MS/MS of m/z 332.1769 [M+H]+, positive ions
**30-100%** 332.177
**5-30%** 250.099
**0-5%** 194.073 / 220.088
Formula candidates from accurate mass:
C18H22FN3O2 (+0.1 ppm), C8H20F3N9O2 (+1.3 ppm), C16H27FNO3P (-4.9 ppm); 17 CHNOPSFCl formulas within 5 ppm
Which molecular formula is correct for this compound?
C18H22FN3O2
Major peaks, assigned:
250.099 C12H13FN3O2+, 194.073 C9H9FN3O+
Top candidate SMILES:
COc1ccc2c(NC3CCOC4(CCCC4)C3)ncnc2c1F
Instrument:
Orbitrap ID-X
CE:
NCE 20
